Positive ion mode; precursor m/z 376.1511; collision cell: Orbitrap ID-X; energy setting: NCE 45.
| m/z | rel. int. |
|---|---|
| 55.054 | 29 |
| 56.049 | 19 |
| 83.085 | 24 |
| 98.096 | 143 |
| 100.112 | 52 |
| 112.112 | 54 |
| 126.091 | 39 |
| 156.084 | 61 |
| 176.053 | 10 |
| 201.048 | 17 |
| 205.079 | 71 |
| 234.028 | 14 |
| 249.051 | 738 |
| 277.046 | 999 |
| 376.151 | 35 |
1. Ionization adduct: [M+H]+
2. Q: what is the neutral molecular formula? C19H25N3OS2
3. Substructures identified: amide; thioether; piperidine; thiophene; pyrimidine
4. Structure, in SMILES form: CC1CCN(C(=O)CSc2ncnc3sc4c(c23)CCC(C)C4)CC1
